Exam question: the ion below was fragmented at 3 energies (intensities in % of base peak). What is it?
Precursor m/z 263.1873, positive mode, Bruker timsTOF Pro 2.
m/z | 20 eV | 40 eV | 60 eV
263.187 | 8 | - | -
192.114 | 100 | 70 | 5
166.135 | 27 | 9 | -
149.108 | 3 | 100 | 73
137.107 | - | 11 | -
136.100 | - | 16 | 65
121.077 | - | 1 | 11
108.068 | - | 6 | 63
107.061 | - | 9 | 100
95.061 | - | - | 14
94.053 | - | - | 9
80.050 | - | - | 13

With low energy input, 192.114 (C10H14N3O+) is the prominent product ion; with high energy input, 107.061 (C6H7N2+) is.
- The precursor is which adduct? [M+H]+
- Main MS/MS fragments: 192.114 C10H14N3O+; 166.135 C9H16N3+; 149.108 C9H13N2+; 137.107 C8H13N2+; 136.100 C8H12N2+; 121.077 C7H9N2+; 108.068 C6H8N2+; 107.061 C6H7N2+
- Based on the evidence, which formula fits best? C14H22N4O
- Candidate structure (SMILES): O=C(NCCc1cn2c(n1)CCCC2)NCC1CC1
